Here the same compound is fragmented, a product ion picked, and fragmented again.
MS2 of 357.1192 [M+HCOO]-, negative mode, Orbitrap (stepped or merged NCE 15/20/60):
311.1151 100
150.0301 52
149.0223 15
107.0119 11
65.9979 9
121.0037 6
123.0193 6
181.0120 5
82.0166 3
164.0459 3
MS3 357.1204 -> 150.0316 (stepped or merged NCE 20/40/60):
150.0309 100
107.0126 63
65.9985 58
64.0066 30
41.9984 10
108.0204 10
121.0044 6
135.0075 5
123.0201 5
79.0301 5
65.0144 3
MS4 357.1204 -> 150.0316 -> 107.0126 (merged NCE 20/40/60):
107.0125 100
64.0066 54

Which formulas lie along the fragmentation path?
C17H17N4O5- -(C11H13NO3)-> C6H4N3O2- -(C2H3O)-> C4HN3O-
Write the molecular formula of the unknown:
C16H16N4O3
Which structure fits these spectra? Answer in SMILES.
CCc1ccc(NC(=O)Cn2cnc3onc(C)c3c2=O)cc1
What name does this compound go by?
N-(4-ETHYLPHENYL)-2-{3-METHYL-4-OXO-4H,5H-[1,2]OXAZOLO[5,4-D]PYRIMIDIN-5-YL}ACETAMIDE
